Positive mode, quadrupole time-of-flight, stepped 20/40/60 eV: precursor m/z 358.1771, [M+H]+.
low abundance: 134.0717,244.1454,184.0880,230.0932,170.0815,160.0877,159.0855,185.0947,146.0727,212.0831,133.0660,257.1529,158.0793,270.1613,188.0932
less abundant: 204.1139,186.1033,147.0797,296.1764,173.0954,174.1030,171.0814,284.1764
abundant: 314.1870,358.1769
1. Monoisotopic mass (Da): 357.1689
2. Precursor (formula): C19H24N3O4+
3. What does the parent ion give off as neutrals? CO2 (carbon dioxide) to 314.1870
4. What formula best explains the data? C19H23N3O4
5. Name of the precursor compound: 2-cyclopentyl-2-{[2-(oxolan-2-yl)-1H-1,3-benzodiazol-5-yl]carbamoyl}acetic acid
6. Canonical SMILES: O=C(O)C(C(=O)Nc1ccc2[nH]c(C3CCCO3)nc2c1)C1CCCC1
